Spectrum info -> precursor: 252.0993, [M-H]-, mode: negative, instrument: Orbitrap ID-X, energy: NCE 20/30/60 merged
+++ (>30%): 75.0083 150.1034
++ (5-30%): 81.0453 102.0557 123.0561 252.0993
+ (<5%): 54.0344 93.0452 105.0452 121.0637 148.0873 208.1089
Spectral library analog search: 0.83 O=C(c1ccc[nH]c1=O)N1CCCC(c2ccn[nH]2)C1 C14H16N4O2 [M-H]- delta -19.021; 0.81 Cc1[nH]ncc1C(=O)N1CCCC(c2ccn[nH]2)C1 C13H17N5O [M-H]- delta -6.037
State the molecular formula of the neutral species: C11H15N3O4
Annotate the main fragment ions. 150.1034 C8H12N3-; 123.0561 C6H7N2O-; 102.0557 C4H8NO2-; 81.0453 C4H5N2-; 75.0083 C2H3O3-
Contained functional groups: carboxylic acid, lactam, morpholine, pyrazole
SMILES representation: n1(C)nccc1C1C(C(=O)O)OCC(=O)N1CC
